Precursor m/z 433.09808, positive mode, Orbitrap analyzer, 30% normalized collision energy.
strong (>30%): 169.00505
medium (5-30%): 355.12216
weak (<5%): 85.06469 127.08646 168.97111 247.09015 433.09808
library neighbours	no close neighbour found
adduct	[M+H]+
formula	C21H21ClN2O4S
smiles	COc1ccc(Cl)cc1C(=O)N(CC1CCCO1)c1nc2c(OC)cccc2s1
